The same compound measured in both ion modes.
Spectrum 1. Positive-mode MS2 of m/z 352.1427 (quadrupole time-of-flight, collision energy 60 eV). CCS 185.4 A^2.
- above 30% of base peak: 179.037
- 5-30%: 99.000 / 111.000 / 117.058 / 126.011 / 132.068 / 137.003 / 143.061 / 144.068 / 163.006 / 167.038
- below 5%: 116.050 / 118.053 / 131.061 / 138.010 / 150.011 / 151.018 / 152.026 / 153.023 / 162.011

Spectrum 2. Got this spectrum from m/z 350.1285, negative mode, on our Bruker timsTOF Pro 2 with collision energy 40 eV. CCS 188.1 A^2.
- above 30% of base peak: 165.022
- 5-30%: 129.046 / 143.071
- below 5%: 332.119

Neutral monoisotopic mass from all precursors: 351.1354 from 352.1427 as [M+H]+, 351.1358 from 350.1285 as [M-H]-.
What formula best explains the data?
C17H22ClN3O3
Product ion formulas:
from the [M+H]+ precursor, 179.037 C9H8ClN2+, 167.038 C8H8ClN2+, 144.068 C9H8N2+, 143.061 C9H7N2+, 117.058 C8H7N+
Resolved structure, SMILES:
C1CC(C(CNCc2nc3ccc(Cl)cc3n2C)C(=O)O)CCO1
